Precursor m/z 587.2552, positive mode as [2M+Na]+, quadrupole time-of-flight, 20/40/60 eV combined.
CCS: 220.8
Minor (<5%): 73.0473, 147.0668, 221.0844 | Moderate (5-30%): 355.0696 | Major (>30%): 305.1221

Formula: C12H18N4O4
Groups: amide; lactam
Smiles: Cc1noc(COCC(=O)N2CCCNC(=O)C2C)n1
